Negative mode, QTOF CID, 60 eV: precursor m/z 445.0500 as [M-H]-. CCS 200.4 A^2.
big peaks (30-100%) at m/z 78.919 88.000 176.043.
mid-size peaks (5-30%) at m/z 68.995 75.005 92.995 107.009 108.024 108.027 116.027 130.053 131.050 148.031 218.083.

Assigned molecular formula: C17H18BrF3N4O2
Formula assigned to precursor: C17H17BrF3N4O2-
The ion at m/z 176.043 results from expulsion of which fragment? C11H12BrNO2
Can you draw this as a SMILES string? O=C(NCC(CO)Cc1ccc(Br)cc1)c1nnn(C2CC2)c1C(F)(F)F
